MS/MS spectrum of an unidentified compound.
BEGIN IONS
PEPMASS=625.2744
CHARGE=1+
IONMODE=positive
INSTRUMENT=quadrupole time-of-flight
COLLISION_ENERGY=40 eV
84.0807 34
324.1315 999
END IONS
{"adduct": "[2M+Na]+", "neutral_mass": "301.1426", "precursor_ion": "C32H38N6NaO6+", "fragments": "324.1315 C16H19N3NaO3+, 84.0807 C5H10N+", "diagnostic_ions": "84.0807 = tetrahydropyridinium (piperidine type)", "formula": "C16H19N3O3", "rdbe": "9", "groups": "amide; alcohol; benzene ring; piperidine", "name": "(2S)-2-hydroxy-1-[2-(1,2,4-oxadiazol-3-yl)piperidin-1-yl]-3-phenylpropan-1-one", "smiles": "O=C(C(O)Cc1ccccc1)N1CCCCC1c1ncon1"}
